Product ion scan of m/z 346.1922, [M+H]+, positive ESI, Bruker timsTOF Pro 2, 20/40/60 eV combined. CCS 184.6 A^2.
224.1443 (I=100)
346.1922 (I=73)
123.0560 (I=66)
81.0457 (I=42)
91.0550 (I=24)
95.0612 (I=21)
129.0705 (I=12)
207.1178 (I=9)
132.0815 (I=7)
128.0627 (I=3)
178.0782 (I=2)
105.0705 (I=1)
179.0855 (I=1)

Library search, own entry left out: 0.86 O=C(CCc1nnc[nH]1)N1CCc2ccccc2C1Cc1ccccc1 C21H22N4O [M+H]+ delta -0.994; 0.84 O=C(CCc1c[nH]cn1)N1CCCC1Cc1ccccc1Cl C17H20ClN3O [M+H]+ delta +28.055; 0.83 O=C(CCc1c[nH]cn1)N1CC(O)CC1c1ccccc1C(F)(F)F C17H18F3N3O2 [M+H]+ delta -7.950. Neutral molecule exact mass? 345.1841. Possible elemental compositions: C10H26F2N7O2P (-1.3 ppm), C22H23N3O (+2.3 ppm), C12H21F2N9O (+3.5 ppm), C18H29ClFNO2 (-6.3 ppm), C9H28ClN9OS (+6.7 ppm); 37 CHNOPSFCl formulas within 10 ppm. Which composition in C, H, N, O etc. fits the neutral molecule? C22H23N3O. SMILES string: O=C(CCc1c[nH]cn1)N1CCc2ccccc2C1Cc1ccccc1.
